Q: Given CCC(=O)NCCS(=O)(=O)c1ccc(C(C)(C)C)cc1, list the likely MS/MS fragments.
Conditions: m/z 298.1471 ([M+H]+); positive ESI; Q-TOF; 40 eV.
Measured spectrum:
peak_mz                Relative intensity [%]
91.055                 12
100.076                6
105.070                23
108.012                18
133.102                100
151.113                6
166.046                4
181.069                10
197.064                68
213.095                10
225.096                6
242.121                72
